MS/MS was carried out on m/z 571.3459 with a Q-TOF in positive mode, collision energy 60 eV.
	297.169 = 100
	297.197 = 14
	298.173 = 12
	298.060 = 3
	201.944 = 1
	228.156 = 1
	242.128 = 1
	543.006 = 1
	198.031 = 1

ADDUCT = [2M+Na]+
FORMULA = C15H22N4O
PRECURSOR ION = C30H44N8NaO2+
FRAGMENTS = 297.169 C15H22N4NaO+
GROUPS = amide; tertiary amine; piperidine; pyrrolidine; pyrazole
SMILES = O=C(NC1CCN2CCCCC12)c1cc(C2CC2)[nH]n1
